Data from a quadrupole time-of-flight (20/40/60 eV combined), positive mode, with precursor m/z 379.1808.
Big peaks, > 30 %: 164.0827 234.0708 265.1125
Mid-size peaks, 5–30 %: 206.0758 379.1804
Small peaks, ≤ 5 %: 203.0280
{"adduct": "[M+H]+", "neutral_mass": "378.1726", "precursor_ion": "C18H27N4O3S+", "fragments": "265.1125 C12H17N4OS+, 234.0708 C11H12N3OS+, 206.0758 C10H12N3S+", "formula": "C18H26N4O3S", "rdbe": "8", "groups": "alcohol, tertiary amine, thiazole", "smiles": "Cc1nn(C)c(=O)c(-c2nc(CN(C)C3(CO)CCOCC3)cs2)c1C"}
